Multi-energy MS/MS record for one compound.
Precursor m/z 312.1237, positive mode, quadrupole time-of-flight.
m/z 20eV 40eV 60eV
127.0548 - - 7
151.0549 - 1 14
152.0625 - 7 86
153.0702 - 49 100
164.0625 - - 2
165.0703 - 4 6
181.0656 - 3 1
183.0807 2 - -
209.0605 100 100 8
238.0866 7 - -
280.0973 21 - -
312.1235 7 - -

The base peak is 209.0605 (C14H9O2+) when the collision energy is low and 153.0702 (C12H9+) when it is high.
adduct: [M+H]+
fragments: 280.0973 C17H14NO3+, 209.0605 C14H9O2+, 153.0702 C12H9+, 152.0625 C12H8+, 151.0549 C12H7+
formula: C18H17NO4
smiles: COC(=O)CCNC(=O)c1oc2c(ccc3ccccc32)c1C
